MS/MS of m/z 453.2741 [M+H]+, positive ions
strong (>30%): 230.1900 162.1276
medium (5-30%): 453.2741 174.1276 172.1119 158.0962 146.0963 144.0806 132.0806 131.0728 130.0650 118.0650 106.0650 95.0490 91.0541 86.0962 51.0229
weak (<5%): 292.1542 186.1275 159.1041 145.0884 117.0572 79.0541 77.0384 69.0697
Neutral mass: 452.2675. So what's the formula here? C27H36N2O4. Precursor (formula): C27H37N2O4+. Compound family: Piperidines / Phenylpiperidines. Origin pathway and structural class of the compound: Terpenoids > Diterpenoids. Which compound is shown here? Repaglinide. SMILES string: CCOc1cc(CC(=O)NC(CC(C)C)c2ccccc2N2CCCCC2)ccc1C(=O)O. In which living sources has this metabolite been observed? Salvia regla. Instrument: Orbitrap ID-X, MSn scans merged into one pseudo-MS2. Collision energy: stepped or merged NCE 20/30/40/60.
